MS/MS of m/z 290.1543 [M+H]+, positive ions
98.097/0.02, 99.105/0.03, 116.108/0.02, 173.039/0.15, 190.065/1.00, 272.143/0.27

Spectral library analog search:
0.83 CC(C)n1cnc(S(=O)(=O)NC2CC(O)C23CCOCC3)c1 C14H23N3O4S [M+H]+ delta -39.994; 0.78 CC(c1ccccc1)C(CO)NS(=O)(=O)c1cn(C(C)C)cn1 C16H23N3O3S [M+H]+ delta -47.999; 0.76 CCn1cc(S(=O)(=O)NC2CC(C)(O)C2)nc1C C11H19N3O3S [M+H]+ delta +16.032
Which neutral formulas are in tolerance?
C12H21ClFN5 (+0.2 ppm), C10H17F2N7O (+2.6 ppm), C8H22F2N5O2P (-3.1 ppm), C12H23N3O3S (+3.5 ppm), C15H19F4N (+5.7 ppm); 19 CHNOPSFCl formulas within 10 ppm
Q: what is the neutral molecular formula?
C12H23N3O3S
Determine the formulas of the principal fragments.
272.143 C12H22N3O2S+; 190.065 C6H12N3O2S+; 173.039 C6H9N2O2S+
Structure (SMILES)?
CCC(O)(CC)CNS(=O)(=O)c1c[nH]c(C(C)C)n1
Instrument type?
Bruker timsTOF Pro 2
Which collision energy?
20 eV
Collision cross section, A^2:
165.8
